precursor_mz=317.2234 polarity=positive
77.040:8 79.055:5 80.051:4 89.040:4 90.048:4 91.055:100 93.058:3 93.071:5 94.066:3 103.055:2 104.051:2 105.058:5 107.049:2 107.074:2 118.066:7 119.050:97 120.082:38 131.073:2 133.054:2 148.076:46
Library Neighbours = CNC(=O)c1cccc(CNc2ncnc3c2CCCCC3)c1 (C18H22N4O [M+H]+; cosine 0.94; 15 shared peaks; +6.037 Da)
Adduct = [M+H]+
Neutral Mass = 316.2151
Formula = C19H28N2O2
Diagnostic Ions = 91.055 = benzyl/tropylium, 77.040 = phenyl
Smiles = CNC(=O)c1cccc(CN2CCC3(CCC(O)CC3)CC2)c1
Instrument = Bruker timsTOF Pro 2
Collision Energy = 60 eV
